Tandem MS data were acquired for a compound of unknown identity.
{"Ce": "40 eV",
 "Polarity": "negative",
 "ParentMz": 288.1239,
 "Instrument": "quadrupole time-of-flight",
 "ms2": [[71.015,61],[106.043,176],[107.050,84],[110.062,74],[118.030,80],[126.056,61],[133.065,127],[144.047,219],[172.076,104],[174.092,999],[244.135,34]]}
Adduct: [M-H]-
Formula: C16H19NO4
Smiles: CC(c1cc2ccccc2o1)N(C)C(=O)CCCC(=O)O
Name: 4-{[1-(1-benzofuran-2-yl)ethyl](methyl)carbamoyl}butanoic acid
